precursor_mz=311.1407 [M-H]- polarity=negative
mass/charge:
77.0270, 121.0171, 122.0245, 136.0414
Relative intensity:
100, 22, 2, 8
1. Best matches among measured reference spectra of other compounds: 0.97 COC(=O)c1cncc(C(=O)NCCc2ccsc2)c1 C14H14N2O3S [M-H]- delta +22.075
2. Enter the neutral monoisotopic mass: 312.1474
3. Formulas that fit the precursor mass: C18H20N2O3 (+1.9 ppm), C14H24F3O2P (+4.4 ppm), C13H21ClN6O (+4.6 ppm), C12H25ClN2O5 (+8.9 ppm), C11H25N2O6P (+9.5 ppm); 37 CHNOPSFCl formulas within 10 ppm
4. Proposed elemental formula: C18H20N2O3
5. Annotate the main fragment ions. 136.0414 C7H6NO2-, 121.0171 C6H3NO2-, 77.0270 C5H3N-
6. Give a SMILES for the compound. c1(C(=O)NCC(C)c2cccc(C)c2)ccnc(C(=O)OC)c1
7. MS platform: Bruker timsTOF Pro 2
8. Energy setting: 60 eV
9. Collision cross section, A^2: 184.9
